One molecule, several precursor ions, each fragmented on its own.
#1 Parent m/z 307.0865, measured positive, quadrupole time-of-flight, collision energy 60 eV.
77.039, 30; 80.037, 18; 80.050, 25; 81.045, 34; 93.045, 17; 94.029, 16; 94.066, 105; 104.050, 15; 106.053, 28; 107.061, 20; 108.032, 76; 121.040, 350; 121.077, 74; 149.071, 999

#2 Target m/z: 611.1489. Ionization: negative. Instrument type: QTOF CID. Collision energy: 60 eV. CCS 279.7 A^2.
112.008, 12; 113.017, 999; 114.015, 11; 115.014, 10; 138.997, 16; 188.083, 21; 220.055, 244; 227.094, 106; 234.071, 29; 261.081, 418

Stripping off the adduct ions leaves 306.0792 from 307.0865 as [M+H]+; 306.0781 from 611.1489 as [2M-H]-.
{"formula": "C13H14N4O3S", "fragments": "from the [2M-H]- precursor, 261.081 C12H13N4OS-, 113.017 C4H5N2S-", "smiles": "O=C(O)c1csc(CNC(=O)c2cnn3c2CCCC3)n1"}
